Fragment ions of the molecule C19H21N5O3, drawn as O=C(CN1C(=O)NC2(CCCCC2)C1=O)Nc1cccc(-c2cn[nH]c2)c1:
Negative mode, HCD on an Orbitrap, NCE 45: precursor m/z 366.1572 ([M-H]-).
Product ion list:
| m/z | rel. int. | ion |
|---|---|---|
| 184.051 | 100 | C10H6N3O- |
| 158.072 | 97 | C9H8N3- |
| 41.998 | 93 | CNO- |
| 167.082 | 72 | C8H11N2O2- |
| 213.077 | 58 | C11H9N4O- |
| 181.098 | 56 | C9H13N2O2- |
| 164.071 | 41 | C9H10NO2- |
| 215.093 | 19 | C11H11N4O- |
| 366.158 | 13 | C19H20N5O3- |
| 323.151 | 13 | C18H19N4O2- |
